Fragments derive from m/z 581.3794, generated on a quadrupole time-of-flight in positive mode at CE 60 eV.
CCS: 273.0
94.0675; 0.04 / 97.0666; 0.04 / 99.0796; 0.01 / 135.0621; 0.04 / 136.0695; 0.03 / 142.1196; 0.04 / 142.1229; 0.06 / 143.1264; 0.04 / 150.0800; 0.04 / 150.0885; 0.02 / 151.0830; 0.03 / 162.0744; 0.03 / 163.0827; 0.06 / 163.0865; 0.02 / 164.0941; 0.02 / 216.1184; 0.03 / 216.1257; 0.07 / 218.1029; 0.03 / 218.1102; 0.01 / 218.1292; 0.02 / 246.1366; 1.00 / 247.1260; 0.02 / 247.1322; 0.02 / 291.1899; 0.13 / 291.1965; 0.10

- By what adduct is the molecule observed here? [2M+H]+
- So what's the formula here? C14H22N6O
- Structure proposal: n1c(NCC2(N(C)C)CCOCC2)ccc2nnc(C)n12
